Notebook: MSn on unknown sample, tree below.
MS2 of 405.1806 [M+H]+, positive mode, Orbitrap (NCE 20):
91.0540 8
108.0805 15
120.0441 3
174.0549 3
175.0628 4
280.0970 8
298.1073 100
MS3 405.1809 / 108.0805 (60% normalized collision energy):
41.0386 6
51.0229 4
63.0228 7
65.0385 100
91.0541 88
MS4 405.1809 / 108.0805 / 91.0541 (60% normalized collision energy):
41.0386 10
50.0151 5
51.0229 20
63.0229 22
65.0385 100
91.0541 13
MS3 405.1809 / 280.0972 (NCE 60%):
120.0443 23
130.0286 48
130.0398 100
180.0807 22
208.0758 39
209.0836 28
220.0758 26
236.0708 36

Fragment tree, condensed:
C24H25N2O4+, minus C17H15NO4 gives C7H10N+, minus H3N gives C7H7+
C24H25N2O4+, minus C7H11NO gives C17H14NO3+
{"formula": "C24H24N2O4", "smiles": "c1(OC)ccc(OC(C)C(=O)Nc2ccccc2C(=O)NCc2ccccc2)cc1"}
